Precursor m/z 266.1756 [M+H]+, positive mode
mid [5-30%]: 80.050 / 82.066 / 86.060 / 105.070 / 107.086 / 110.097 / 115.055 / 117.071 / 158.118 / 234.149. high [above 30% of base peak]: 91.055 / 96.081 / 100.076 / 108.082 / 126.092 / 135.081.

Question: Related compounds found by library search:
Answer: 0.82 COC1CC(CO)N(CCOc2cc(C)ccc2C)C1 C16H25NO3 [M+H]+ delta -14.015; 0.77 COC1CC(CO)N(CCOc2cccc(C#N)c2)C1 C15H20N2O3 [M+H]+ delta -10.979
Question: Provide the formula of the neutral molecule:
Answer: C15H23NO3
Question: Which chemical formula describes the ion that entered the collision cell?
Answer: C15H24NO3+
Question: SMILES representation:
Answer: COC1CC(CO)N(CCOc2cccc(C)c2)C1
Question: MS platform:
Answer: Bruker timsTOF Pro 2
Question: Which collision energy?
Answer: 40 eV
Question: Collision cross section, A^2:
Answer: 163.2
